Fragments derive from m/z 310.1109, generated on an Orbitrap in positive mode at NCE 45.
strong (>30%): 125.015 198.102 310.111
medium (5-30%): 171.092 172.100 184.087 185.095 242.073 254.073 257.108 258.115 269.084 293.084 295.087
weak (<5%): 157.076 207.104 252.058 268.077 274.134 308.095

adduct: [M+H]+
neutral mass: 309.1033
candidate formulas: C9H18F3NO7 (+0.3 ppm), C18H16ClN3 (+1.1 ppm), C13H21F2NOS2 (+1.2 ppm), C9H20N5O3PS (+3.8 ppm), C16H15N5S (-3.9 ppm); 22 CHNOPSFCl formulas within 5 ppm
formula: C18H16ClN3
fragments: 198.102 C12H12N3+, 184.087 C11H10N3+, 125.015 C7H6Cl+
smiles: Cc1cc2n(n1)C(c1ccc(Cl)cc1)Nc1c(C)cccc1-2
